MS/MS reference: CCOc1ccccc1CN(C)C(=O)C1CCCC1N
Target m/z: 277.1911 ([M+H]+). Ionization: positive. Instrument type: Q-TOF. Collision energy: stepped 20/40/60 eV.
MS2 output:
[277.192,22] "C16H25N2O2+"
[166.123,9] "C10H16NO+"
[135.081,100] "C9H11O+"
[117.071,2] "C9H9+"
[112.077,2] "C6H10NO+"
[107.086,8] "C8H11+"
[107.050,12] "C7H7O+"
[91.055,46] "C7H7+"
[79.055,3] "C6H7+"
[77.040,5] "C6H5+"
CCS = 166.6
